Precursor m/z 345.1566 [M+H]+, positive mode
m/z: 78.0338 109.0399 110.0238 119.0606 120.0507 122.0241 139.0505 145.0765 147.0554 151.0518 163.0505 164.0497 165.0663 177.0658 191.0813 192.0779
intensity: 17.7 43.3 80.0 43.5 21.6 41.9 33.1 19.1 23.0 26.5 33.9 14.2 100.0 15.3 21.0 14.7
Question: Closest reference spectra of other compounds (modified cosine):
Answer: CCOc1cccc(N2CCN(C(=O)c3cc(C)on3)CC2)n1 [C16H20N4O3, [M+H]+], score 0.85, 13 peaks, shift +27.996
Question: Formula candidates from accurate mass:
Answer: C10H17F5N8 (-0.9 ppm), C17H20N4O4 (+2.5 ppm), C13H25FO9 (+3.1 ppm), C12H26F2N4OS2 (-6.6 ppm), C14H26F2O5S (+7.0 ppm); 60 CHNOPSFCl formulas within 10 ppm
Question: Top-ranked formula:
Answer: C17H20N4O4
Question: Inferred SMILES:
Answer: O(CC)C(=O)c1ccc(N2CCN(C(=O)c3cc(C)on3)CC2)nc1
Question: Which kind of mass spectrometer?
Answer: Bruker timsTOF Pro 2
Question: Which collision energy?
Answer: 60 eV
Question: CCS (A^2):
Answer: 181.5
